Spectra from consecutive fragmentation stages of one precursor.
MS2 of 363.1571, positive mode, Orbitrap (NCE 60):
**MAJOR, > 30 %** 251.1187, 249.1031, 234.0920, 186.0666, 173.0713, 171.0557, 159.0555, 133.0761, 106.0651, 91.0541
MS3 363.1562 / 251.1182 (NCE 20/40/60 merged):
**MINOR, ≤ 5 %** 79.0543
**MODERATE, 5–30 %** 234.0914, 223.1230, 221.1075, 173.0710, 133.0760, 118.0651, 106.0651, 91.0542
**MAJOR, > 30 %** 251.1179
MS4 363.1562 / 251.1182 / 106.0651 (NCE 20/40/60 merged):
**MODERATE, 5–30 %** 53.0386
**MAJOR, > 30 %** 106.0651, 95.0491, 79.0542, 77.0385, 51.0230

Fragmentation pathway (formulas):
C19H19N6O2+, minus C3H4N4O gives C16H15N2O+, minus C9H7NO gives C7H8N+
Which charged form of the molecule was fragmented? [M+H]+
Deduce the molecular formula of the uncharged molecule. C19H18N6O2
Which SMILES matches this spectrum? C1Cc2cc(NC(=O)c3ccccc3Cn3cncn3)ccc2N1C(N)=O
